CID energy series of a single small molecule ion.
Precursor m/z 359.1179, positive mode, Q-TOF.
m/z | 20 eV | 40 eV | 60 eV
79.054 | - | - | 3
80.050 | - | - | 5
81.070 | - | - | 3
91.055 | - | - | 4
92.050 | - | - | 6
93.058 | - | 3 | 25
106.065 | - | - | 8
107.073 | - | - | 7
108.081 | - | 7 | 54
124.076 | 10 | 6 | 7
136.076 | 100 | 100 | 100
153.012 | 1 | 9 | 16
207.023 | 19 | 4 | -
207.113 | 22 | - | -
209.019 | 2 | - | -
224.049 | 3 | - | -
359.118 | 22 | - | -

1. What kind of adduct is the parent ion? [M+H]+
2. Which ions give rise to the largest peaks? 207.113 C11H15N2O2+, 153.012 C6H5N2OS+, 136.076 C8H10NO+, 108.081 C7H10N+, 93.058 C6H7N+
3. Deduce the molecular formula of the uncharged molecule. C17H18N4O3S
4. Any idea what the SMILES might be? Cc1cc(C)c(CNC(=O)CCn2cnc3sccc3c2=O)c(=O)[nH]1
